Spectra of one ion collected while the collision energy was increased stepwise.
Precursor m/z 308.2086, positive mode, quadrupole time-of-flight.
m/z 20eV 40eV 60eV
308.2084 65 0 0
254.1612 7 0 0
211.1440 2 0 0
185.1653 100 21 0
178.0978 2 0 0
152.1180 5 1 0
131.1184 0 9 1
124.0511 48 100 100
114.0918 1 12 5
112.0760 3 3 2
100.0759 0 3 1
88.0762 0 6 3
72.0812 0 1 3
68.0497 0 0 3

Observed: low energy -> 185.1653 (C10H21N2O+) base peak; high energy -> 124.0511 (C5H6N3O+) base peak.
Q: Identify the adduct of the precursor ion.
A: [M+H]+
Q: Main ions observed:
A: 185.1653 C10H21N2O+; 124.0511 C5H6N3O+; 114.0918 C6H12NO+
Q: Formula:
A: C15H25N5O2
Q: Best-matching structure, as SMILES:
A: CN1CCOC(CN(CC2CC2)C(=O)c2cnn(C)c2N)C1
